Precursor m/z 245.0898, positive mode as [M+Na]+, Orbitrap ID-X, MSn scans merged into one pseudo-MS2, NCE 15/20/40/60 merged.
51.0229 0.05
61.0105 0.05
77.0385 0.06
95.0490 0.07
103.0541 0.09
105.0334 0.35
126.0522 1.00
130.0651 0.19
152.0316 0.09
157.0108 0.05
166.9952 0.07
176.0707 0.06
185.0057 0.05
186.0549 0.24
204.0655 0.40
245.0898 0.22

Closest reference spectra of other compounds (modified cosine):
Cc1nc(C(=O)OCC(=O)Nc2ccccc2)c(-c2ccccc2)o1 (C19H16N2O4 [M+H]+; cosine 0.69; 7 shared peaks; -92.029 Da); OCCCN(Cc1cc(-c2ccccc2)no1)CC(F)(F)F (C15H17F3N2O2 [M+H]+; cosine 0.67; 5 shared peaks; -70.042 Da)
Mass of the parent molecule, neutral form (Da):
222.1004
Determine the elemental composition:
C11H14N2O3
What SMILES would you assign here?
CC(C)(NC(=O)Nc1ccccc1)C(=O)O
Name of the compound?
2-methyl-2-[(phenylcarbamoyl)amino]propanoic acid
